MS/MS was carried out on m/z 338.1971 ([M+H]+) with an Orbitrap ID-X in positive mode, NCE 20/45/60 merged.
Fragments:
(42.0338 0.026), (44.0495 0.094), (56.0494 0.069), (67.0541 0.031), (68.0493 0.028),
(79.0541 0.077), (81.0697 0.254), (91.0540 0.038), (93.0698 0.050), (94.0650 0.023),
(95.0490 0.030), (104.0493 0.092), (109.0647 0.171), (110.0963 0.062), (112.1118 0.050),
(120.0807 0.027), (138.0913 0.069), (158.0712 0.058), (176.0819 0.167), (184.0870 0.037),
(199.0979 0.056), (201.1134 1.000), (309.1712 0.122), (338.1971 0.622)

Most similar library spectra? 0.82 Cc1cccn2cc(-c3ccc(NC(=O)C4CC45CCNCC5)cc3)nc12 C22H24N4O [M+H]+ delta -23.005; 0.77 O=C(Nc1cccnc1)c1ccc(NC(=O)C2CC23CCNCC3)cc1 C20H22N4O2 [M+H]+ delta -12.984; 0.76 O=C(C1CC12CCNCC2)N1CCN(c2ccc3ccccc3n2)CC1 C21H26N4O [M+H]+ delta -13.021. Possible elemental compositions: C19H23N5O (-1.3 ppm), C18H27NO5 (+2.7 ppm), C16H32FNOS2 (-3.3 ppm); 11 CHNOPSFCl formulas within 5 ppm. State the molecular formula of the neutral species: C19H23N5O. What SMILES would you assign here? O=C(C1CC12CCNCC2)N1CCn2c(nnc2-c2ccccc2)C1.
